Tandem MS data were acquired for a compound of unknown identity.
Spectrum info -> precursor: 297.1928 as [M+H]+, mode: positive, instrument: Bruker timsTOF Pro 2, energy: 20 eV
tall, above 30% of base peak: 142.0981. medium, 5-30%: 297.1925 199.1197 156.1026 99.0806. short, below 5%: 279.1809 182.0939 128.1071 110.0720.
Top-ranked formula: C14H24N4O3
Proposed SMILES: COCCn1ccc(NC(=O)CNC(=O)CC(C)(C)C)n1
